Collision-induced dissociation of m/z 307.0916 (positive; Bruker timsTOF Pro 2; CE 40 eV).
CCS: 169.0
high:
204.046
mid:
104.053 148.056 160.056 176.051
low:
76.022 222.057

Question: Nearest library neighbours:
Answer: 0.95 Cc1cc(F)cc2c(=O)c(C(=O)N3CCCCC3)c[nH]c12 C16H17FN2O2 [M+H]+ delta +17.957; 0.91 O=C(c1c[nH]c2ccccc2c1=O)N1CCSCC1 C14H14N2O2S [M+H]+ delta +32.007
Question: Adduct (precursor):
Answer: [M+H]+
Question: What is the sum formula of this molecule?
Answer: C15H15FN2O2S
Question: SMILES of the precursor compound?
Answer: Cc1cc(F)cc2c(=O)c(C(=O)N3CCSCC3)c[nH]c12
